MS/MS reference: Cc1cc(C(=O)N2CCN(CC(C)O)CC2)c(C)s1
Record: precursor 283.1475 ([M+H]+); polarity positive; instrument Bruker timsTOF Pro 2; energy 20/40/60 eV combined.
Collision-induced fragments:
77.0391 : 32, 111.0269 : 120, 127.1237 : 54, 139.0223 : 999, 283.1481 : 166
CCS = 171.2
